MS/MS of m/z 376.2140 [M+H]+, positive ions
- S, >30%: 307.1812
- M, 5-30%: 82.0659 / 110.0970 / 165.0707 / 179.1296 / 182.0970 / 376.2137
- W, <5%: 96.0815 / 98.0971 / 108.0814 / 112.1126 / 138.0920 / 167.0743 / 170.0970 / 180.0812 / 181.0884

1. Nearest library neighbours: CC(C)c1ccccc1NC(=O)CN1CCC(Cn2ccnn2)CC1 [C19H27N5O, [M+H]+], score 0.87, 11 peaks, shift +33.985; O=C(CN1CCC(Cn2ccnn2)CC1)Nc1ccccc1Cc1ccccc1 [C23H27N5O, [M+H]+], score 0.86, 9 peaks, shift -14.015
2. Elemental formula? C22H25N5O
3. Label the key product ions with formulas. 307.1812 C20H23N2O+, 182.0970 C13H12N+, 179.1296 C9H15N4+
4. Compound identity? N-{[1,1'-biphenyl]-2-yl}-2-{4-[(1H-1,2,3-triazol-1-yl)methyl]piperidin-1-yl}acetamide
5. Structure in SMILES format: O=C(CN1CCC(Cn2ccnn2)CC1)Nc1ccccc1-c1ccccc1
6. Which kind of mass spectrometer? Bruker timsTOF Pro 2
7. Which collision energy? 20/40/60 eV combined
8. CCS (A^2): 195.5
